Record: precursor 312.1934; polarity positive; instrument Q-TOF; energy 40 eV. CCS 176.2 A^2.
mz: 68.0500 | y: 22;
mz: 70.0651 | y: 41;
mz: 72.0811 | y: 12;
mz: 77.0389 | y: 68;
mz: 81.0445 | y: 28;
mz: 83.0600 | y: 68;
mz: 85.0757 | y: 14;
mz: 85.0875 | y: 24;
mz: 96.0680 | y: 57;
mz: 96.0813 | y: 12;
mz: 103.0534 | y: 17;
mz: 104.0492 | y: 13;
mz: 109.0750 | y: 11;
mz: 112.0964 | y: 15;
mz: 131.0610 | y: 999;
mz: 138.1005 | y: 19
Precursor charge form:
[M+H]+
Neutral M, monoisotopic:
311.1858
What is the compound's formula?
C16H21N7
Putative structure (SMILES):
CN(C)C1CN(Cc2ccc3cn[nH]c3c2)CC1n1ccnn1
